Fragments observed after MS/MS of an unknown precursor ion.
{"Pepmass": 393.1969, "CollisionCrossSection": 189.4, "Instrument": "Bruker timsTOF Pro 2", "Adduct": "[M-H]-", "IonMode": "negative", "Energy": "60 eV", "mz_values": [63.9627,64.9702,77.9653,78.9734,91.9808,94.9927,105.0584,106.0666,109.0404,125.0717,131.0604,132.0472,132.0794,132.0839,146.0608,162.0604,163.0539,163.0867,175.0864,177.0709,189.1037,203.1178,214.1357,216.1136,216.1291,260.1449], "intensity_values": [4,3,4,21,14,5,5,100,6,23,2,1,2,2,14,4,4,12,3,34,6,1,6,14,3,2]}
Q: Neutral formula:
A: C19H30N4O3S
Q: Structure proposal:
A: Cc1cccc(NC(=O)CN2CCN(S(=O)(=O)N3CCCCCC3)CC2)c1
